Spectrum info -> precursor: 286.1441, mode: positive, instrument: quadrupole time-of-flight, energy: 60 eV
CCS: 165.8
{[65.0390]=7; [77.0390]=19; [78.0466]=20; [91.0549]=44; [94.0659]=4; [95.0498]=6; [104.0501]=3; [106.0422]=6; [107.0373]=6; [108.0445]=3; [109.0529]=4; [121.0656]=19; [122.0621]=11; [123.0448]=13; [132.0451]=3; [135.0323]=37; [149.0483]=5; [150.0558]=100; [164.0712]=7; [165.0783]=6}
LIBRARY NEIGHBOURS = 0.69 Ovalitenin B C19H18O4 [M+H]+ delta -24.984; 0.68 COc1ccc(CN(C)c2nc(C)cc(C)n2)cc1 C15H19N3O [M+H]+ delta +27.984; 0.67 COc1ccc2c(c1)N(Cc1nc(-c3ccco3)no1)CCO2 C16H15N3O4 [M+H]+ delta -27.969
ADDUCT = [M+H]+
FORMULA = C17H19NO3
GROUPS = methoxy, aniline nitrogen, benzene ring
SMILES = COc1cccc(CN2CCOc3ccc(OC)cc32)c1
